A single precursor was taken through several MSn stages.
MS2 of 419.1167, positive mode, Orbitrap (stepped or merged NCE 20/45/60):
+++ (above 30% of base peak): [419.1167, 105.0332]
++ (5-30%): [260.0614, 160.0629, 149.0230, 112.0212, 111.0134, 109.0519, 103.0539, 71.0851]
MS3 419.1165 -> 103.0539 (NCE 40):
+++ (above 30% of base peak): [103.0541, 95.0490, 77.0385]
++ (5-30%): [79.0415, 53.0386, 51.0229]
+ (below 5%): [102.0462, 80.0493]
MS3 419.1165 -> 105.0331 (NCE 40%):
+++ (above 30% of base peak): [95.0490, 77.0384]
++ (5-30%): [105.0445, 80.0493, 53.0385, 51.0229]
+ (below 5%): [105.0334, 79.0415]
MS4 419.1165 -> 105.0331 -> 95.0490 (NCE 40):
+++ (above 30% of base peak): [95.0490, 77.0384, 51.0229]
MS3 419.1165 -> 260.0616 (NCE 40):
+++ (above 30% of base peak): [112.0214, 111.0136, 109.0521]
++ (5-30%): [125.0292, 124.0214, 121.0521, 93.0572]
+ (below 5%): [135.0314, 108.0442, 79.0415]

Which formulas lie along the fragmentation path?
C22H19N4O3S+ -(C15H14N4O2S)-> C7H5O+
C22H19N4O3S+ -(C9H7N2O)-> C13H12N2O2S+
What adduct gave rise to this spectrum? [M+H]+
MolecularFormula: C22H18N4O3S
2D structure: O=C(CSc1ccncc1)Nc1ccc(OCc2nnc(-c3ccccc3)o2)cc1
Known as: N-{4-[(5-PHENYL-1,3,4-OXADIAZOL-2-YL)METHOXY]PHENYL}-2-(PYRIDIN-4-YLSULFANYL)ACETAMIDE
